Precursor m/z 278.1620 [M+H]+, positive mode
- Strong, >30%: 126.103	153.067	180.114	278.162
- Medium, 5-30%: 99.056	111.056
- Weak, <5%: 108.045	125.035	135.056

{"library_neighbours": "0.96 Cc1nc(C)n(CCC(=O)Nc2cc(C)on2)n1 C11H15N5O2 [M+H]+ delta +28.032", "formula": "C13H19N5O2", "fragments": "180.114 C9H14N3O+; 153.067 C7H9N2O2+; 126.103 C6H12N3+", "smiles": "CCc1nc(CC)n(CCC(=O)Nc2cc(C)on2)n1", "instrument": "Bruker timsTOF Pro 2", "collision_energy": "20 eV", "ccs": "166.2"}
